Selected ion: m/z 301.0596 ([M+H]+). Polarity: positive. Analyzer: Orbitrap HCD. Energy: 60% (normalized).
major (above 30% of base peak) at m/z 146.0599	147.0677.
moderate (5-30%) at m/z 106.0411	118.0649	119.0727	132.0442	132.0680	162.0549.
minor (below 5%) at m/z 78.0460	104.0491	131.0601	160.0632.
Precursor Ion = C10H13N4O5S+
Formula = C10H12N4O5S
Rdbe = 7
Groups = phenol; aniline nitrogen; sulfonic acid; urea; benzene ring
Name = Carbazochrome sulfonic acid
Smiles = CN1c2cc(O)c(N=NC(N)=O)cc2CC1S(=O)(=O)O
